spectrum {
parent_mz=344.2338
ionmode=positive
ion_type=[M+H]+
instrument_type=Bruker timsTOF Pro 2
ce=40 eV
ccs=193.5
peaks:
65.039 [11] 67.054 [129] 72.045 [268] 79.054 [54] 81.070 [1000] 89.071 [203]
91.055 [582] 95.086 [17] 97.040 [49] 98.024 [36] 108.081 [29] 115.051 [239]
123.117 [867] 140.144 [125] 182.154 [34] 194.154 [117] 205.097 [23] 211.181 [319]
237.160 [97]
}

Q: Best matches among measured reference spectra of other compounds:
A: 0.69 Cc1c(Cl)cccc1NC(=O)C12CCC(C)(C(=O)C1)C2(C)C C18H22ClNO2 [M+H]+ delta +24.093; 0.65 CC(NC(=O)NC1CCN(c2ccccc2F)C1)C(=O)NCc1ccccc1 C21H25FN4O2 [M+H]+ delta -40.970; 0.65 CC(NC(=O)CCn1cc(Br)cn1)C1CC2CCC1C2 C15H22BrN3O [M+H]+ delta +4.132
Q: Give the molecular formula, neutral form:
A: C20H29N3O2
Q: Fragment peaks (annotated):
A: 211.181 C12H23N2O+, 123.117 C9H15+, 91.055 C7H7+, 81.070 C6H9+, 72.045 C3H6NO+
Q: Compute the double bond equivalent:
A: 8
Q: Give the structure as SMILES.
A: CC(NC(=O)CCNC(=O)NCc1ccccc1)C1CC2CCC1C2
